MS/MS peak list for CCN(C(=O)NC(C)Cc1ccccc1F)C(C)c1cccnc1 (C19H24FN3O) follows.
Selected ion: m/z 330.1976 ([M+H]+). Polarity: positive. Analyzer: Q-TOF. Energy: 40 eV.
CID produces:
mass/charge	Relative	label
72.0820	0.02	C4H10N+
80.0503	0.13
91.0548	0.02
93.0579	0.11	C6H7N+
106.0658	0.36
108.0815	1.00
109.0456	0.05	C7H6F+
122.0846	0.04
134.0973	0.03
151.1237	0.06
177.1030	0.02	C10H13N2O+
CCS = 174.4
